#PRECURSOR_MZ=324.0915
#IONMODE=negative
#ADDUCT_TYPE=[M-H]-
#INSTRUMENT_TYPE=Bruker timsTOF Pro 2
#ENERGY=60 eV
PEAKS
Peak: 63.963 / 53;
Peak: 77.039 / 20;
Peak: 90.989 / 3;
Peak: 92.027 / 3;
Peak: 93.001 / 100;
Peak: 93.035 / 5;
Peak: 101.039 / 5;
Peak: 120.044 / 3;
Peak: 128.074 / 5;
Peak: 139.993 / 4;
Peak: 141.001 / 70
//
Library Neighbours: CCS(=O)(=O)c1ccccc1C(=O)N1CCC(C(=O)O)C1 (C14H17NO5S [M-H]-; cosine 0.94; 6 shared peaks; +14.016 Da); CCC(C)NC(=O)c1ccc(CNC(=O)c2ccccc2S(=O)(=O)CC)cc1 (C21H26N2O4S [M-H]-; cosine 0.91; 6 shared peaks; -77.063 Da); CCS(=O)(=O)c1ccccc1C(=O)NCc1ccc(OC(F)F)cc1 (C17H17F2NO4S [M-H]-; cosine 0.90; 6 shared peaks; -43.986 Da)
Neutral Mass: 325.0984
Formula: C15H19NO5S
Rdbe: 7
Smiles: C(=O)(c1ccccc1S(=O)(=O)CC)N1CCC(C)(C(=O)O)C1
